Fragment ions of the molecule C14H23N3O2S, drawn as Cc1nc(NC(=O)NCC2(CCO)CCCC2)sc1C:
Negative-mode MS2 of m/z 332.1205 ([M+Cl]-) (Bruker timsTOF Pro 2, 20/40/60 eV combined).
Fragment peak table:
+++ [over 30%]: [127.034 [C5H7N2S-], 296.143 [C14H22N3O2S-]]
++ [5 to 30%]: [112.010 [C4H4N2S-], 332.120]
+ [up to 5%]: [168.103 [C9H14NO2-]]
